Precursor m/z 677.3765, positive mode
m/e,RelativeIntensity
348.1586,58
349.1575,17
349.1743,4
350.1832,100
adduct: [2M+Na]+
neutral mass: 327.1947
formula: C19H25N3O2
fragments: 350.1832 C19H25N3NaO2+
instrument: Bruker timsTOF Pro 2
collision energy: 20 eV
ccs: 252.3
